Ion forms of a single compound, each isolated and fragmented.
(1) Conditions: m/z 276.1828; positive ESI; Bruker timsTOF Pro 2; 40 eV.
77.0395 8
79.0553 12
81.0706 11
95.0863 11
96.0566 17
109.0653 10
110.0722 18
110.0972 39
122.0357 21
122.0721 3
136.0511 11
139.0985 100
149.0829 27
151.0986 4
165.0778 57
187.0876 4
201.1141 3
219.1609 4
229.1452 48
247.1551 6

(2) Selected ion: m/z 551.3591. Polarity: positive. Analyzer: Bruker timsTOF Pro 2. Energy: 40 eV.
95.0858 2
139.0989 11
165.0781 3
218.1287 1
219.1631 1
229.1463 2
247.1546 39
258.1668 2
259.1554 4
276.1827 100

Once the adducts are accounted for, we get 275.1755 from 276.1828 as [M+H]+; 275.1759 from 551.3591 as [2M+H]+.
{"formula": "C14H21N5O", "fragments": "from the [2M+H]+ precursor, 276.1827 C14H22N5O+, 259.1554 C14H19N4O+, 247.1546 C13H19N4O+, 139.0989 C6H11N4+", "smiles": "O=C(Nc1cc2n(n1)CCNC2)C1NCC12CCCC2"}
